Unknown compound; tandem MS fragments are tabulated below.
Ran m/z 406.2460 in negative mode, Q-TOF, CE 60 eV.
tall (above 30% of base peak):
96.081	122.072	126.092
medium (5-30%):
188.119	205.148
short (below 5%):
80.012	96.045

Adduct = [M+HCOO]-
Precursor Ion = C20H32N5O4-
Formula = C19H31N5O2
Groups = alcohol, aniline nitrogen, urea, piperidine, pyrimidine
Smiles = C1CCCN(C(=O)NC2CCN(c3cc(CC)ncn3)CC2)C1CCO
Name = N-[1-(6-ethylpyrimidin-4-yl)piperidin-4-yl]-2-(2-hydroxyethyl)piperidine-1-carboxamide
